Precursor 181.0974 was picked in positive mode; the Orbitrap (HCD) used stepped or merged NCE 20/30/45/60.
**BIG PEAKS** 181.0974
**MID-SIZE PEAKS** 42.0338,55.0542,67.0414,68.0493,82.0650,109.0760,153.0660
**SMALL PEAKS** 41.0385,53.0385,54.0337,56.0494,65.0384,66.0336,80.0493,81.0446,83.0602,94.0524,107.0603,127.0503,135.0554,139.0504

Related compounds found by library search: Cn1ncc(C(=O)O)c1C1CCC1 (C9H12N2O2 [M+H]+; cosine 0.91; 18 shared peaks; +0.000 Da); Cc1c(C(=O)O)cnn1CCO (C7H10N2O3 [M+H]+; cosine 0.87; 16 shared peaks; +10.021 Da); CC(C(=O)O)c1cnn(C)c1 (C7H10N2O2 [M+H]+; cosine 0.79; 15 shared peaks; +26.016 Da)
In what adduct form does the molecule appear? [M+H]+
Molecular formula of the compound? C9H12N2O2
Formula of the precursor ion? C9H13N2O2+
Write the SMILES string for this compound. Cn1ncc(C2CCC2)c1C(=O)O
